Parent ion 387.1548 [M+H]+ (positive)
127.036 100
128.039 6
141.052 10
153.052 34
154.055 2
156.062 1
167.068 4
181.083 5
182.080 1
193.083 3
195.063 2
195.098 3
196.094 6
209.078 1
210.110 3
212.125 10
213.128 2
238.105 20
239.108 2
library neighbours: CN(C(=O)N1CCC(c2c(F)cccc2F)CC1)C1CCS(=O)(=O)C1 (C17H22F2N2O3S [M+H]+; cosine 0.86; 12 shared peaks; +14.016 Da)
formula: C18H24F2N2O3S
fragments: 212.125 C12H16F2N+; 210.110 C12H14F2N+; 196.094 C11H12F2N+; 181.083 C11H11F2+; 167.068 C10H9F2+; 153.052 C9H7F2+; 141.052 C8H7F2+; 127.036 C7H5F2+
smiles: CC1CS(=O)(=O)CC1NC(=O)N1CCC(Cc2c(F)cccc2F)CC1
instrument: Bruker timsTOF Pro 2
collision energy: 40 eV
ccs: 191.0
